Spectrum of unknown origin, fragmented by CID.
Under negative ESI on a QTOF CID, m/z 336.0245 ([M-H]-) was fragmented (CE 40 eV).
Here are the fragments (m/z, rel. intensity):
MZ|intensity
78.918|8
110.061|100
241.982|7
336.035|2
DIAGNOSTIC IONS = 78.918 = bromide
FORMULA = C15H16BrNO3
SMILES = O=C(O)CC(NC(=O)C1CC=CC1)c1ccc(Br)cc1
